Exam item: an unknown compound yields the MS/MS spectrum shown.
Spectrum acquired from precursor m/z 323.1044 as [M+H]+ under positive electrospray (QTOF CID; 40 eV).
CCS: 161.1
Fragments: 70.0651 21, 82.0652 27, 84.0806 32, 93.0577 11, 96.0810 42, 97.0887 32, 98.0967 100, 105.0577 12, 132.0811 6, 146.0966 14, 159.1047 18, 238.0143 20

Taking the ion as [M+H]+, the neutral mass is 323.1044 - 1.0073 = 322.0971 Da.
formula_candidates=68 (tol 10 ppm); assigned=C13H17F3N2O2S; error=+2.6 ppm; rdbe=5
Explaining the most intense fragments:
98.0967 C6H12N+, loss of C7H6F3NO2S
97.0887 C6H11N+, loss of C7H7F3NO2S
96.0810 C6H10N+, loss of C7H8F3NO2S
84.0806 C5H10N+, loss of C8H8F3NO2S
82.0652 C5H8N+, loss of C8H10F3NO2S
Matched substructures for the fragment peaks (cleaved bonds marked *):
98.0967 *CC1CCN(C)C1
97.0887 *CC1CCN(C)C1
96.0810 *CC1CCN(C)C1
84.0806 *C1CCN(C)C1
It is N-[(1-methylpyrrolidin-3-yl)methyl]-2-trifluoromethanesulfonylaniline, C13H17F3N2O2S; SMILES string CN1CCC(CNc2ccccc2S(=O)(=O)C(F)(F)F)C1.
